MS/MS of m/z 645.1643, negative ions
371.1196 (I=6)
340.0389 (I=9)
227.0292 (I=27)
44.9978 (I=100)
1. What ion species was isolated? [M+HCOO]-
2. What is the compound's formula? C26H25F9N2O4
3. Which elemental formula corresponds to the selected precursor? C27H26F9N2O6-
4. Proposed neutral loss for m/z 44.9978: C26H25F9N2O4
5. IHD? 11
6. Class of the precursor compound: Organoheterocyclic compounds > Quinolines and derivatives > Hydroquinolines
7. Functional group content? methoxy, carbamate, benzene ring, trifluoromethyl
8. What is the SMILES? c1cc(C(F)(F)F)cc2c1N(C(=O)OCC)C(CC)CC2N(Cc1cc(C(F)(F)F)cc(C(F)(F)F)c1)C(=O)OC
9. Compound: Torcetrapib
10. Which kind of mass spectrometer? Orbitrap ID-X
11. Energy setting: NCE 15/20/60 merged
